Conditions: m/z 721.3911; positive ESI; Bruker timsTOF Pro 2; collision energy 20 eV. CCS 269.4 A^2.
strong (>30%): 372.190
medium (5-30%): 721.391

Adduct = [2M+Na]+
Neutral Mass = 349.2002
Formula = C18H27N3O4
Fragments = 372.190 C18H27N3NaO4+
